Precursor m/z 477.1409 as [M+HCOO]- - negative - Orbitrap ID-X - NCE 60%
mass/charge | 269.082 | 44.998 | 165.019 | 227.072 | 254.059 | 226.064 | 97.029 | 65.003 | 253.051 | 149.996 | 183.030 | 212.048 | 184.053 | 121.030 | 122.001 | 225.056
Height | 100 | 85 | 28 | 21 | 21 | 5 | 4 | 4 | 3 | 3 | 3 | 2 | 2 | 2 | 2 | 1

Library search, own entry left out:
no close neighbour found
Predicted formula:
C22H24O9
SMILES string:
COc1cc(OC2OC(CO)C(O)C(O)C2O)cc2c1C(=O)CC(c1ccccc1)O2
Identify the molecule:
5-MethoxyPinocembroside
